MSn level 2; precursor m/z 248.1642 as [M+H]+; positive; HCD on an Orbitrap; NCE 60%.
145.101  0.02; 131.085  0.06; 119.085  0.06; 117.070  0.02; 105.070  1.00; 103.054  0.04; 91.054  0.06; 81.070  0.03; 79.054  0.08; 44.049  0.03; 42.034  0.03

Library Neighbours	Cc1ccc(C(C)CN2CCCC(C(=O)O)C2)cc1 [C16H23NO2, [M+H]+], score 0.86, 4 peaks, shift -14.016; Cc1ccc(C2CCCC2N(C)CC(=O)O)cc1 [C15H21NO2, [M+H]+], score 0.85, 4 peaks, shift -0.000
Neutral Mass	247.1572
Formula	C15H21NO2
Fragments	131.085 C10H11+, 119.085 C9H11+, 105.070 C8H9+, 103.054 C8H7+, 91.054 C7H7+, 79.054 C6H7+
Diagnostic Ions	91.054 = benzyl/tropylium
Smiles	Cc1ccc(C2C(C)CCCN2CC(=O)O)cc1
